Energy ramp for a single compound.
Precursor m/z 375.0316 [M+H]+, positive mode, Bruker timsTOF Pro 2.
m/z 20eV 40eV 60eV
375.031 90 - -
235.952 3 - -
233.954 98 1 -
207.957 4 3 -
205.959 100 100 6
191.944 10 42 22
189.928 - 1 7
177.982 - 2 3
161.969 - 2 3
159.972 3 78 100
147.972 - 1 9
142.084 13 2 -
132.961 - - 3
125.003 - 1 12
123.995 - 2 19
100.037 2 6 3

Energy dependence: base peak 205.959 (C7H6Cl2NS+) at low CE -> 159.972 (C6H4Cl2N+) at high CE.
Fragments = 233.954 C8H6Cl2NOS+, 205.959 C7H6Cl2NS+, 191.944 C6H4Cl2NS+, 159.972 C6H4Cl2N+, 142.084 C5H11F3N+, 123.995 C6H3ClN+
Formula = C13H15Cl2F3N2OS
Smiles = CC(C)N(CC(F)(F)F)C(=O)CSCc1ncc(Cl)cc1Cl
